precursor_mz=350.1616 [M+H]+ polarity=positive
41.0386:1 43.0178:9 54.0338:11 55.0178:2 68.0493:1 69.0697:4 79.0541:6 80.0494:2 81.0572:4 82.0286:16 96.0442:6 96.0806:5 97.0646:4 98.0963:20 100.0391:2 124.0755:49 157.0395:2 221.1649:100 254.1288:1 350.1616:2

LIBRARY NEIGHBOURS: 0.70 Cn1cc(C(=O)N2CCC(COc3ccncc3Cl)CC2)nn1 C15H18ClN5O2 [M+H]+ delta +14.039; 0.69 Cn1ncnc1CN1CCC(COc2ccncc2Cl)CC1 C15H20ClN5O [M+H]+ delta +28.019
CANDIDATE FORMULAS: C12H25F2NO8 (-1.4 ppm), C13H25Cl2N7 (-1.5 ppm), C16H23ClF3N3 (+3.0 ppm), C18H24ClN3O2 (-4.0 ppm), C11H23F4N5OS (-4.6 ppm); 28 CHNOPSFCl formulas within 5 ppm
FORMULA: C18H24ClN3O2
RDBE: 8
SMILES: CC(C)c1ocnc1CN1CCC(COc2ccncc2Cl)CC1
INSTRUMENT: Orbitrap ID-X, MSn scans merged into one pseudo-MS2
COLLISION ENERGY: NCE 15/20/40/60 merged
